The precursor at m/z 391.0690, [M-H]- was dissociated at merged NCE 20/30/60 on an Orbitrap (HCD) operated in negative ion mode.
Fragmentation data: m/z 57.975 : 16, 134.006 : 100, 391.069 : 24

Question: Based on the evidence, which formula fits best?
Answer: C20H16N4OS2
Question: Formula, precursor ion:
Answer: C20H15N4OS2-
Question: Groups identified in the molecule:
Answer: amide; thioether; benzene ring; pyrazole; thiazole
Question: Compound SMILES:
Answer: Cc1ccccc1-n1nc2c(c1NC(=O)c1nc3ccccc3s1)CSC2
